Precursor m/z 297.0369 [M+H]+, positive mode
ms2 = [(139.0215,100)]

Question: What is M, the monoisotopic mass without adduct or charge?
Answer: 296.0289
Question: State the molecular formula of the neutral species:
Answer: C12H12N2O3S2
Question: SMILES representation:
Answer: Cc1cc(C(=O)NCc2nc(C(=O)O)cs2)c(C)s1
Question: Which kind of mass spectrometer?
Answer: Bruker timsTOF Pro 2
Question: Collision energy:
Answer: 20 eV
Question: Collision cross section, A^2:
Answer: 166.8
